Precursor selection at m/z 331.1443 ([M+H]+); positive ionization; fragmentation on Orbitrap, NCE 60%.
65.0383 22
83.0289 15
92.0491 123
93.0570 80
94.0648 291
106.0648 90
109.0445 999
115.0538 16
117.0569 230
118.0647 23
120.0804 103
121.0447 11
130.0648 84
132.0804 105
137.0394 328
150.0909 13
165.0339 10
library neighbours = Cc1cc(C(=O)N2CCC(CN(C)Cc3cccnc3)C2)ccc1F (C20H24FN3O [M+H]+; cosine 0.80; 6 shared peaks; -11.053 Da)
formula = C18H19FN2O3
groups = amide, alcohol, benzene ring, pyridine, aryl fluoride
smiles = O=C(NCC(CO)Cc1cccnc1)C1Cc2cc(F)ccc2O1
